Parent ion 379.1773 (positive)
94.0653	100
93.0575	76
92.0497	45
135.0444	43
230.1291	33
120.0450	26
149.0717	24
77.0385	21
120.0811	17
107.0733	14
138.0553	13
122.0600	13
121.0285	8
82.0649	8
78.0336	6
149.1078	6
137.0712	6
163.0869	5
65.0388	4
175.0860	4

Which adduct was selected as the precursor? [M+H]+
How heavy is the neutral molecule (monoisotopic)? 378.1692
Which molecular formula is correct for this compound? C21H22N4O3
Annotate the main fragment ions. 230.1291 C13H16N3O+, 120.0450 C7H6NO+, 94.0653 C6H8N+, 93.0575 C6H7N+, 92.0497 C6H6N+
Assigned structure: O=C(c1ccnc(C)c1)N1CCC(c2noc(-c3ccccc3OC)n2)CC1
What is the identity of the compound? 4-{4-[5-(2-methoxyphenyl)-1,2,4-oxadiazol-3-yl]piperidine-1-carbonyl}-2-methylpyridine
Instrument: Bruker timsTOF Pro 2
Energy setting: 60 eV
CCS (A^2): 198.1
